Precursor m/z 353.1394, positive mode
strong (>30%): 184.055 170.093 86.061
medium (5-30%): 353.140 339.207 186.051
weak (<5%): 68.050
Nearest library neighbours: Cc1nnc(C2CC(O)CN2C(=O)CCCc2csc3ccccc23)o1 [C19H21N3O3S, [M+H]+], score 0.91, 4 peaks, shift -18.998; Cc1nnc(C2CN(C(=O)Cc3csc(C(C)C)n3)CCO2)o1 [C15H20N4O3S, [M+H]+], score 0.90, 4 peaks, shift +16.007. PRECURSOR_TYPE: [M+H]+. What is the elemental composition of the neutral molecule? C14H20N6O3S. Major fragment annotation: 184.055 C7H10N3OS+; 170.093 C7H12N3O2+; 86.061 C4H8NO+. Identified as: (2R,4R)-N-(5-butyl-1,3,4-thiadiazol-2-yl)-4-hydroxy-2-(3-methyl-1,2,4-oxadiazol-5-yl)pyrrolidine-1-carboxamide. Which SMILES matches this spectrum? CCCCc1nnc(NC(=O)N2CC(O)CC2c2nc(C)no2)s1. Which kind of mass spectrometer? Bruker timsTOF Pro 2. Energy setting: 20 eV. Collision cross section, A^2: 185.6.
